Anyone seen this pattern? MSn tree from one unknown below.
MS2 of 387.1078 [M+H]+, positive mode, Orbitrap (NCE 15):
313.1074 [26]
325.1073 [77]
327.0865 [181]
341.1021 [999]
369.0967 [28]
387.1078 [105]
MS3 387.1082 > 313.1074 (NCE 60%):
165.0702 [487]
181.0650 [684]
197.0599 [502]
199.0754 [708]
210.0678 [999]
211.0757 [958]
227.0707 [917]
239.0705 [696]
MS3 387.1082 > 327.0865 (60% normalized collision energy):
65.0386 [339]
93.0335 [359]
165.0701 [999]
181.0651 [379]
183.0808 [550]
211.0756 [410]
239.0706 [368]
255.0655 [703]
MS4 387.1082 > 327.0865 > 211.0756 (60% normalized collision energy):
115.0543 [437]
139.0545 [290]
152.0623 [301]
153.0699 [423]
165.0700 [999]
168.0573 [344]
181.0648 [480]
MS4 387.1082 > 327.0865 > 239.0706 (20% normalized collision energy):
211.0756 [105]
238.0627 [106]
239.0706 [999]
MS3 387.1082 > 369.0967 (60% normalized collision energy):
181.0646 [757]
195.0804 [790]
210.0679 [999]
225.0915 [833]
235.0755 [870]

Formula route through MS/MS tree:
C20H19O8+ -(C2H2O3)-> C18H17O5+
C20H19O8+ -(C2H4O2)-> C18H15O6+ -(C4H4O4)-> C14H11O2+
C20H19O8+ -(C2H4O2)-> C18H15O6+ -(C3H4O3)-> C15H11O3+
C20H19O8+ -(H2O)-> C20H17O7+
What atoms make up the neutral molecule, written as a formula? C20H18O8
What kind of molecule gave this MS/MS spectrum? Benzenoids > Benzene and substituted derivatives > Biphenyls and derivatives
Molecular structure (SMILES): COc1c(C2=CC(=O)CC(OC)C(=O)O2)cc(O)c(-c2ccc(O)cc2)c1O
